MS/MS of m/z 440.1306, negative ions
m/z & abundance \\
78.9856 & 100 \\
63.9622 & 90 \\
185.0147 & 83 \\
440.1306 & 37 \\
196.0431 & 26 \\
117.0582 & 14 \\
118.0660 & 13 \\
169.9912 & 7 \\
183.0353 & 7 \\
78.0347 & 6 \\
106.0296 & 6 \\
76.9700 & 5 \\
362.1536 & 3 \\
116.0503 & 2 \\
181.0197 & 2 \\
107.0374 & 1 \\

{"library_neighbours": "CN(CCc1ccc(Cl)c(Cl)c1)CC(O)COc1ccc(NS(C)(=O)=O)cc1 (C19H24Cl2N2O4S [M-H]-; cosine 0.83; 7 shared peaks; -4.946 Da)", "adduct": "[M-H]-", "candidate_formulas": "C11H24Cl2F3N9O2 (-0.8 ppm), C19H27N3O5S2 (-3.0 ppm), C15H23N9O3S2 (+3.1 ppm); 113 CHNOPSFCl formulas within 5 ppm", "formula": "C19H27N3O5S2", "fragments": "196.0431 C9H10NO2S-, 185.0147 C7H7NO3S-, 183.0353 C8H9NO2S-, 169.9912 C6H4NO3S-, 118.0660 C8H8N-, 117.0582 C8H7N-, 78.9856 CH3O2S-, 63.9622 O2S-", "class": "Benzene and substituted derivatives / Sulfanilides", "smiles": "CN(CCOc1ccc(NS(C)(=O)=O)cc1)CCc1ccc(NS(C)(=O)=O)cc1", "name": "Dofetilide", "instrument": "Orbitrap ID-X, MSn scans merged into one pseudo-MS2", "collision_energy": "merged NCE 20/40/45/60"}
